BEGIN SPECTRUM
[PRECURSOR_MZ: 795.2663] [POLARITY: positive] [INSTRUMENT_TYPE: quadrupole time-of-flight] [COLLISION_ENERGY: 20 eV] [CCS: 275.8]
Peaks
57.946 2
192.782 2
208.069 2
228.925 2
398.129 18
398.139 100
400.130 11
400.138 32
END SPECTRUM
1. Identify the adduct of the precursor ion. [2M+H]+
2. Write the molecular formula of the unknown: C20H20ClN5O2
